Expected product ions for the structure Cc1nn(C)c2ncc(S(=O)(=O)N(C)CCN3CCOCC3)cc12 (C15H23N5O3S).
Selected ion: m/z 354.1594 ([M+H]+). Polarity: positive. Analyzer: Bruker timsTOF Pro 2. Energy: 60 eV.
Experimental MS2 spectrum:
70.067/0.07 C4H8N+
84.082/0.09 C5H10N+
92.051/0.10
100.077/0.48 C5H10NO+
105.046/0.15
114.092/0.44 C6H12NO+
119.061/0.24
131.049/0.08
134.072/0.17 C7H8N3+
146.072/1.00 C8H8N3+
162.067/0.08
174.078/0.07
Ion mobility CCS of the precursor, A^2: 184.2
